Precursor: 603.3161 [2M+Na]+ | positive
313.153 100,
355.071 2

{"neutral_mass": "290.1630", "formula": "C16H22N2O3", "precursor_ion": "C32H44N4NaO6+", "instrument": "Bruker timsTOF Pro 2", "collision_energy": "20 eV", "ccs": "230.3"}
